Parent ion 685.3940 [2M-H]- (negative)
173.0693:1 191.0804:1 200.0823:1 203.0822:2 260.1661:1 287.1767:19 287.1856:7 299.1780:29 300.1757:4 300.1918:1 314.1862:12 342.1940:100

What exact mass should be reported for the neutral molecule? 343.2008. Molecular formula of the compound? C18H25N5O2. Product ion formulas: 342.1940 C18H24N5O2-. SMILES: CC(OC1CCCCCC1)C(=O)Nc1ccc(Cc2nnn[nH]2)cc1. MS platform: Bruker timsTOF Pro 2. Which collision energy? 60 eV. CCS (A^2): 257.8.
